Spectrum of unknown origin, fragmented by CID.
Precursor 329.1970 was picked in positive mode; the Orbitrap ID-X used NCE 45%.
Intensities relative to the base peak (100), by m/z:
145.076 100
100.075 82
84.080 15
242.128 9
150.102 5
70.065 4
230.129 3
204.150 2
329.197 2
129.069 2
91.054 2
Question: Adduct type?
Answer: [M+H]+
Question: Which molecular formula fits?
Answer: C18H24N4O2
Question: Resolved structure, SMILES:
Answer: C1CN(Cc2nc3ccccc3n2CC(=O)N2CCCC2)CCO1
